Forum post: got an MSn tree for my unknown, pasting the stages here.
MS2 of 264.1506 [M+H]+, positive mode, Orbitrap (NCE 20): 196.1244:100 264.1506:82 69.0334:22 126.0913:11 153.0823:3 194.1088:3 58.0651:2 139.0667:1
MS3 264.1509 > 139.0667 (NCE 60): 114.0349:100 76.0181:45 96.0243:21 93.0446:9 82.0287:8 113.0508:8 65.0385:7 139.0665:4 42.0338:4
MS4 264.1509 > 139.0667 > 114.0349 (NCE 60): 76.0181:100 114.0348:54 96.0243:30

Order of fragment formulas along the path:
C14H19FN3O+ -(C7H11NO)-> C7H8FN2+
Give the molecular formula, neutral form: C14H18FN3O
Give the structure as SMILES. O=C(C1CC1)N1CCCN(c2cccc(F)n2)CC1
